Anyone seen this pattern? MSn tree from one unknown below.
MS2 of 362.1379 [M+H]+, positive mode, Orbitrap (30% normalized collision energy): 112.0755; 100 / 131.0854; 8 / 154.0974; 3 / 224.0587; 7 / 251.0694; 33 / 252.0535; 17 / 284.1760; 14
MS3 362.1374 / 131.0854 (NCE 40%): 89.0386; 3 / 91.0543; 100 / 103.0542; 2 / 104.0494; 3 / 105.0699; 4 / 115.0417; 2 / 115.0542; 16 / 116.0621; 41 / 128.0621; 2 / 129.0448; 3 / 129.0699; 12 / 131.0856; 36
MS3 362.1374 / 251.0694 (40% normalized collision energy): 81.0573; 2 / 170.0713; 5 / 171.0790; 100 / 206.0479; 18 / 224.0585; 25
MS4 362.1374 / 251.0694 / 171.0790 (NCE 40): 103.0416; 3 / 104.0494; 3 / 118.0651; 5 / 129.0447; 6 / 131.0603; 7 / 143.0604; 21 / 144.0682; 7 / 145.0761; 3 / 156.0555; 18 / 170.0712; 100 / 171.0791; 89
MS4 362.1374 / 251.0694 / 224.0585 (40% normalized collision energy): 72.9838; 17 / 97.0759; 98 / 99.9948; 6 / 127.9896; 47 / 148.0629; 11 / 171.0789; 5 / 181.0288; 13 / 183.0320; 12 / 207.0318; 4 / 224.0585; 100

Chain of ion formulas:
C17H21ClN5O2+, minus C6H9NO gives C11H12ClN4O+, minus CH3ClNO gives C10H9N3+
C17H21ClN5O2+, minus C6H9NO gives C11H12ClN4O+, minus CHN gives C10H11ClN3O+
Q: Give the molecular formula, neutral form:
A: C17H20ClN5O2
Q: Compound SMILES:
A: Cc1cc(C)n(-c2ccc(Cl)c(C(=O)NC3CCN(C)C(=O)C3)n2)n1
